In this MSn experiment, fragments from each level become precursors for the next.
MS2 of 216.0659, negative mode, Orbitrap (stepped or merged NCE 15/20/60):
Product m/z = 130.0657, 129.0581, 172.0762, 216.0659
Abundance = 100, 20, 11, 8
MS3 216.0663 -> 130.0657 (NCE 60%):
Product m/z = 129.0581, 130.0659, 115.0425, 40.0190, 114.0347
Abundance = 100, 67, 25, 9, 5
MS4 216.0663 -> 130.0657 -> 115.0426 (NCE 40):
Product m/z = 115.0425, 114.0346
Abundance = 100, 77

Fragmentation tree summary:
C12H10NO3- -(C3H2O3)-> C9H8N- -(CH3)-> C8H5N-
How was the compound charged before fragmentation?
[M-H]-
State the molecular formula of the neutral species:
C12H11NO3
Structure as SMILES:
Cc1ccccc1-c1noc(C)c1C(=O)O
